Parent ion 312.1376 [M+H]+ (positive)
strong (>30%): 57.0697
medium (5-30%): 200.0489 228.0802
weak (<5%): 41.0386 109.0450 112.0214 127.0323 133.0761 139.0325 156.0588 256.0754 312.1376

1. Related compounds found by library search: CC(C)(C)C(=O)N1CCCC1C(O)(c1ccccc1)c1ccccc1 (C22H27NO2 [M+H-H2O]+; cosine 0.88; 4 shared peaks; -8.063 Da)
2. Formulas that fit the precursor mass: C14H21N3O3S (-0.1 ppm), C12H15F2N7O (-0.9 ppm), C14H18F5NO (-1.7 ppm), C22H17NO (-2.2 ppm), C11H19F2N3O5 (+3.4 ppm); 16 CHNOPSFCl formulas within 5 ppm
3. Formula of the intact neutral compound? C14H21N3O3S
4. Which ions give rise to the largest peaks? 228.0802 C9H14N3O2S+, 200.0489 C7H10N3O2S+, 156.0588 C6H10N3S+, 57.0697 C4H9+
5. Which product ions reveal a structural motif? 57.0697 = butyl cation
6. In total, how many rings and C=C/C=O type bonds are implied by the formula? 6
7. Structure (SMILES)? CCOC(=O)N1CCc2nc(NC(=O)C(C)(C)C)sc2C1
8. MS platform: Orbitrap ID-X
9. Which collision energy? 45% (normalized)
